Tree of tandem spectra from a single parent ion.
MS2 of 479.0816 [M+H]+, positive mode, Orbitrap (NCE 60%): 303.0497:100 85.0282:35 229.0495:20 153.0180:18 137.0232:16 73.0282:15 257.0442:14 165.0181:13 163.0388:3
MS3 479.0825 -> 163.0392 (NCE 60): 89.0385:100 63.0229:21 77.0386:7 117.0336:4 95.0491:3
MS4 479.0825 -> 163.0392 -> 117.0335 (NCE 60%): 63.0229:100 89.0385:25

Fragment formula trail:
C21H19O13+ -(C12H12O10)-> C9H7O3+ -(CH2O2)-> C8H5O+
{"formula": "C21H18O13", "smiles": "O=C(O)C1OC(Oc2c(-c3ccc(O)c(O)c3)oc3cc(O)cc(O)c3c2=O)C(O)C(O)C1O", "name": "quercetin 3-O-glucuronide", "reported_from": "Vitis vinifera, Betula pendula and others"}
